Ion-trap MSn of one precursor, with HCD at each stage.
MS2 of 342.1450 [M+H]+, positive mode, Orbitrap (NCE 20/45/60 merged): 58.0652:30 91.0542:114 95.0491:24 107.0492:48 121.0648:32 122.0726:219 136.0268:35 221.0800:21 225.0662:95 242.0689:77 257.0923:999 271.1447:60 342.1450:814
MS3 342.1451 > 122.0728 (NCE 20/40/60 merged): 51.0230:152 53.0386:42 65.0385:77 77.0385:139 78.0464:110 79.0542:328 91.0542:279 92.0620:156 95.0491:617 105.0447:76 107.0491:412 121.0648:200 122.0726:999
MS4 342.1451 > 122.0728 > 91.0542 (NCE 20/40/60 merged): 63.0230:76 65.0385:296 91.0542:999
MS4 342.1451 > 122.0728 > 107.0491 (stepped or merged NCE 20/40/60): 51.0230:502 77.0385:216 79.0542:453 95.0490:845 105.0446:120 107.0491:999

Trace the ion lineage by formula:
C18H20N3O4+ -(C10H10N3O3)-> C8H10O+ -(CH3O)-> C7H7+
C18H20N3O4+ -(C10H10N3O3)-> C8H10O+ -(CH3)-> C7H7O+
Formula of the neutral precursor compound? C18H19N3O4. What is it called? AUT1. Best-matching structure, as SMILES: CCC1NC(=O)N(c2ccc(Oc3ccc(C)c(OC)c3)nc2)C1=O.
